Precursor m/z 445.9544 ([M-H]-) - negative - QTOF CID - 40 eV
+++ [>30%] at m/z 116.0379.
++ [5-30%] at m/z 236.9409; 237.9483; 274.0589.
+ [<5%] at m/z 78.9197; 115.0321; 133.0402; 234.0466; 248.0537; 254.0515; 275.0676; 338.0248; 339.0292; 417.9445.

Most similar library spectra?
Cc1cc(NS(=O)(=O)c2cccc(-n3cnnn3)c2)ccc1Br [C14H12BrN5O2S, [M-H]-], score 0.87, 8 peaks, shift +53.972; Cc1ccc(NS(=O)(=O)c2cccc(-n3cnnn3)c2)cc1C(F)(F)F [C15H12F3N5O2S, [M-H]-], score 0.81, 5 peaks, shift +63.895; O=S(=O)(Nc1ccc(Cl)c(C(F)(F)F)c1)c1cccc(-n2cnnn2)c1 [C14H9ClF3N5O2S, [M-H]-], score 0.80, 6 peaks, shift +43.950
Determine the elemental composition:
C14H9BrF3N5O2S
Give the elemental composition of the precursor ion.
C14H8BrF3N5O2S-
Identify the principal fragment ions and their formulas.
237.9483 C7H4BrF3N-, 78.9197 Br-
Resolved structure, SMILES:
O=S(=O)(Nc1ccc(Br)c(C(F)(F)F)c1)c1cccc(-n2cnnn2)c1
Name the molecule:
N-[4-bromo-3-(trifluoromethyl)phenyl]-3-(1H-1,2,3,4-tetrazol-1-yl)benzene-1-sulfonamide
